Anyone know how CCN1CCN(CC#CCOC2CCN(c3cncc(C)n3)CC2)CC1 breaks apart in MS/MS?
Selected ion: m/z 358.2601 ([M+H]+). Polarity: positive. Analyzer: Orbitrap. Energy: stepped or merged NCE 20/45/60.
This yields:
70.0649 (11), 72.0805 (12), 84.0805 (14), 122.0711 (37), 127.1228 (20), 148.0867 (10), 176.1182 (19), 358.2600 (100)
